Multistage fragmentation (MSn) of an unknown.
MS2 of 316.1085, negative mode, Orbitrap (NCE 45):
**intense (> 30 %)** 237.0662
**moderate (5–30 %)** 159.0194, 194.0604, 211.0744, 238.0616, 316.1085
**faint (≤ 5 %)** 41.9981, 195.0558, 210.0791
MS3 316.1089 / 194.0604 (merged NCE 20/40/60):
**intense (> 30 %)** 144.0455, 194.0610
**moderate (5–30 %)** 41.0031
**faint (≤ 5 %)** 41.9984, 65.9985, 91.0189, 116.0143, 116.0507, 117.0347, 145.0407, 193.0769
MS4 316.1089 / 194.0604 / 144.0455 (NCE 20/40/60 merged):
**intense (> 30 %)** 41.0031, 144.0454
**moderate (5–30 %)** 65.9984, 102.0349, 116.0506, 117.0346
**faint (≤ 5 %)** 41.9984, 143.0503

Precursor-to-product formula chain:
C19H14N3O2-, minus C6H6N2O gives C13H8NO-, minus C4H2 gives C9H6NO-
1. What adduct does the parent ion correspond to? [M-H]-
2. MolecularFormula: C19H15N3O2
3. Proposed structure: O=C(Nc1ccc(NC(=O)c2cccnc2)cc1)c1ccccc1
